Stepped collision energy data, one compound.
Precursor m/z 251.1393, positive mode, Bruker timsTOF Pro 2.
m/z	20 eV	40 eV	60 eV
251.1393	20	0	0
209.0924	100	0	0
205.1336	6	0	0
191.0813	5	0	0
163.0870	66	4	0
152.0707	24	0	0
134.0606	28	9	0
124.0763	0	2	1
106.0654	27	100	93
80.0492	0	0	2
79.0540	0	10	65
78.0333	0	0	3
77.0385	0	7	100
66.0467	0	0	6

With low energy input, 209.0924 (C10H13N2O3+) is the prominent product ion; with high energy input, 77.0385 (C6H5+) is.
Adduct: [M+H]+
Formula: C13H18N2O3
Smiles: CCc1ccnc(C(=O)N(CC(=O)O)C(C)C)c1
Name: 2-[1-(4-ethylpyridin-2-yl)-N-(propan-2-yl)formamido]acetic acid
